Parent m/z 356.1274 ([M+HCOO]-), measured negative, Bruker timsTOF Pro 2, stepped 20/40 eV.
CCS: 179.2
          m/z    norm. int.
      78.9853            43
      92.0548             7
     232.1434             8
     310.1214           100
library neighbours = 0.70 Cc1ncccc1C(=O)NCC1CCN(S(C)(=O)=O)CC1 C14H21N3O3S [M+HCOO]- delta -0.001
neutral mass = 311.1304
formula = C14H21N3O3S
fragments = 310.1214 C14H20N3O3S-, 232.1434 C13H18N3O-, 92.0548 C3H10NS-, 78.9853 CH3O2S-
smiles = CS(=O)(=O)N1CCCCC1C(=O)NCCc1cccnc1
